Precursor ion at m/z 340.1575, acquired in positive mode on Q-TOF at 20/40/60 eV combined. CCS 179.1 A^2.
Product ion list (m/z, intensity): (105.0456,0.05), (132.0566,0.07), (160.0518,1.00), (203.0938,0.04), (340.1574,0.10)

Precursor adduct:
[M+H]+
What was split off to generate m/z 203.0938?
C8H8FN
Candidate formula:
C18H18FN5O
RDB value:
12
2D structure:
Cc1ccn2ncc(C(=O)N3CCNCC3c3cccc(F)c3)c2n1
Chemical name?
2-(3-fluorophenyl)-1-{5-methylpyrazolo[1,5-a]pyrimidine-3-carbonyl}piperazine
